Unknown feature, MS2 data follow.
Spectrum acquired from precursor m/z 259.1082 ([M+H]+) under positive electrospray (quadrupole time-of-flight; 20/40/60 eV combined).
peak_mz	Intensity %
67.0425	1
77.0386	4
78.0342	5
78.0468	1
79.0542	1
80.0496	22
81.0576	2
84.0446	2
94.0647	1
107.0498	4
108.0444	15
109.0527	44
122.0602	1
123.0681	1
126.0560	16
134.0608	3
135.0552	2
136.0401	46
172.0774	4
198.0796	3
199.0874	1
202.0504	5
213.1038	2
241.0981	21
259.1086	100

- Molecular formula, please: C14H14N2O3
- Which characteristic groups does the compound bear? amide, phenol, benzene ring, pyridine
- SMILES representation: Cc1cccc(NC(=O)c2ccn(C)c(=O)c2)c1O
